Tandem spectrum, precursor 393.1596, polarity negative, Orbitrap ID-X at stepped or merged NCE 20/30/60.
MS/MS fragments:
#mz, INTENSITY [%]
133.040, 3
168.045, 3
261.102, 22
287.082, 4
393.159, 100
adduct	[M-H]-
neutral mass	394.1681
formula	C26H22N2O2
class	Naphthols and derivatives
name	Salermide
smiles	C(=O)(Nc1cccc(N=Cc2c(O)ccc3ccccc23)c1)C(C)c1ccccc1
